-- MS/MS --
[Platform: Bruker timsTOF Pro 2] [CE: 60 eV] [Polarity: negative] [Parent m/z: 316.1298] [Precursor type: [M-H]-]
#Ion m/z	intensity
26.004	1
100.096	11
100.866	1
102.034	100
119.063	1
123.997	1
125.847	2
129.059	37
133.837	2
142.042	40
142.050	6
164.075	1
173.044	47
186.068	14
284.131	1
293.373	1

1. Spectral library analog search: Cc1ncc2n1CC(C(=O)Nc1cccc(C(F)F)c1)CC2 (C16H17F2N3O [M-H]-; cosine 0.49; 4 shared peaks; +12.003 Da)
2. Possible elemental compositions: C16H19N3O4 (-1.5 ppm), C15H22F2NO2P (+4.6 ppm), C9H24FN5O2S2 (+4.8 ppm), C14H18F3N3O2 (+6.2 ppm); 40 CHNOPSFCl formulas within 10 ppm
3. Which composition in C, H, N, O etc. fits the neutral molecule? C16H19N3O4
4. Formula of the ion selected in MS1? C16H18N3O4-
5. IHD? 9
6. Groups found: carboxylic acid; amide; benzene ring
7. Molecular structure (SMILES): CC(NC(=O)c1cccc(C(=O)O)c1)c1nc(C(C)(C)C)no1
